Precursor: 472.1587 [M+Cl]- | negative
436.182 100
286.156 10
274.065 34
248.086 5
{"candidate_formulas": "C23H27N5O2S (+1.7 ppm), C14H31Cl2F2N7O2 (+2.0 ppm), C18H35Cl2F2NO4 (-4.2 ppm), C13H33FN5O6PS (+4.5 ppm); 77 CHNOPSFCl formulas within 5 ppm", "formula": "C23H27N5O2S", "precursor_ion": "C23H27ClN5O2S-", "smiles": "CCCC(NC(=O)c1cnc2snc(C)c2c1)C(=O)Nc1cccc(N2CCCC2)c1", "instrument": "Orbitrap ID-X", "collision_energy": "NCE 30%"}
